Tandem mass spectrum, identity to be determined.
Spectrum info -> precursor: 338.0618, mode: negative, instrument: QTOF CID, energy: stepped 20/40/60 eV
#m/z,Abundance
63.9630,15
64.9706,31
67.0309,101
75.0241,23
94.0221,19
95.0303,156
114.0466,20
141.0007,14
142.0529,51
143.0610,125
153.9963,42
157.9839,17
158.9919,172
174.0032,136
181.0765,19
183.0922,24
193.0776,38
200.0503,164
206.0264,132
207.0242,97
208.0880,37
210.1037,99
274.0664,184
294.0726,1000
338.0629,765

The [M-H]- assignment implies a neutral mass of 338.0618 + 1.0073 = 339.0691 Da.
How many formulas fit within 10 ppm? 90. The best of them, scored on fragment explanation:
C14H14FN3O4S +0.5 ppm, 100%
C10H19ClN5O2PS +1.5 ppm, 100%
C13H12F2N5O2P -1.7 ppm, 95%
C9H15ClFN7O2S +3.0 ppm, 100%
C17H13N3O3S +3.9 ppm, 96%
Tied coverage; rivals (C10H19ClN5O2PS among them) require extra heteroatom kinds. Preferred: C14H14FN3O4S, +0.5 ppm, RDBE 9.
Main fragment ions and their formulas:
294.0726 C13H13FN3O2S-, loss of carbon dioxide (CO2)
200.0503 C7H10N3O2S-, loss of C7H3FO2
174.0032 C6H5FNO2S-, loss of C8H8N2O2
158.9919 C6H4FO2S-, loss of C8H9N3O2
95.0303 C6H4F-, loss of C8H9N3O4S
The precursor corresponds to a C14H14FN3O4S species with structure O=C(O)c1ccc(F)c(S(=O)(=O)N2CCC(n3cccn3)C2)c1.
FYI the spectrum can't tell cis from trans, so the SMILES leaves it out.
